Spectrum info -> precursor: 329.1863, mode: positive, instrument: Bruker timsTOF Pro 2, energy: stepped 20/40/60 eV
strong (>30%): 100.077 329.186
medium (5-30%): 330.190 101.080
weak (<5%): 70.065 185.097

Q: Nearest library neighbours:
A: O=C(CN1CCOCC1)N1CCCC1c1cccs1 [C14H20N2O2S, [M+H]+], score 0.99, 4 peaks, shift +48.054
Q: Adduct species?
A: [M+H-NH3]+
Q: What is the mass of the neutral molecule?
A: 345.2052
Q: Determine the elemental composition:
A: C19H27N3O3
Q: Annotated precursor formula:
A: C19H25N2O3+
Q: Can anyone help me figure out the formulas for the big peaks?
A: 100.077 C5H10NO+, 70.065 C4H8N+
Q: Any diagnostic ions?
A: 100.077 = methylene-morpholinium
Q: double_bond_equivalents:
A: 8
Q: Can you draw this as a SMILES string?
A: NC1CC2(CCN(C(=O)CN3CCOCC3)CC2)Oc2ccccc21
